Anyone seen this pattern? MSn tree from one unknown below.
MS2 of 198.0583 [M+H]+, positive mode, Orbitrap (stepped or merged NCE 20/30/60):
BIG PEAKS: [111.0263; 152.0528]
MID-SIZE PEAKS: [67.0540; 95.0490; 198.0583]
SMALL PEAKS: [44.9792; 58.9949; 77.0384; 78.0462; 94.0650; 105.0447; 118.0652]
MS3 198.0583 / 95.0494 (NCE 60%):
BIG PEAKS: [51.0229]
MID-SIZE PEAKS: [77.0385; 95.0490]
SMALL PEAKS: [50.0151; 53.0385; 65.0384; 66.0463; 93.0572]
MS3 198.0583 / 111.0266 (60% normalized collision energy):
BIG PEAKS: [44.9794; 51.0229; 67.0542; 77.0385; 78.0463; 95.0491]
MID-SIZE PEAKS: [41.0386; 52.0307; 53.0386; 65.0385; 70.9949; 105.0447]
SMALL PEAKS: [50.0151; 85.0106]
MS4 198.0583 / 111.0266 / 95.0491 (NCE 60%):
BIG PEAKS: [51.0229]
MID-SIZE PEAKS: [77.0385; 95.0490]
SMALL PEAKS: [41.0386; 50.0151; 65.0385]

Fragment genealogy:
C9H12NO2S+, minus C3H5NO2 gives C6H7S+
Write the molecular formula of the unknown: C9H11NO2S
Enter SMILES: C1(C(=O)O)CCCc2sc(C)nc21
